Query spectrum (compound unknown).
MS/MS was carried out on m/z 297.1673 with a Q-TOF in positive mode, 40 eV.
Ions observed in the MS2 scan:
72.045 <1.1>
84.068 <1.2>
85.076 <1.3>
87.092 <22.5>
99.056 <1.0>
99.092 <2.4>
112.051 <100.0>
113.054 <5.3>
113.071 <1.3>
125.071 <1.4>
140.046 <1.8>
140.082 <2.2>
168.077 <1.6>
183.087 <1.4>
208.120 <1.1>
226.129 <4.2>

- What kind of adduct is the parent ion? [M+H]+
- Neutral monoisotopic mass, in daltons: 296.1597
- Any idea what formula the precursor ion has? C12H21N6O3+
- What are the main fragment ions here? 226.129 C9H16N5O2+, 112.051 C4H6N3O+, 87.092 C4H11N2+
- Interpret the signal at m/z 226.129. C9H16N5O2+
- Neutral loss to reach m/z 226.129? C3H5NO
- Molecular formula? C12H20N6O3
- Total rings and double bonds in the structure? 6
- Groups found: amide, urea, piperazine
- Structure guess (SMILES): CCNC(=O)N1CCN(C(=O)Cn2ncn(C)c2=O)CC1
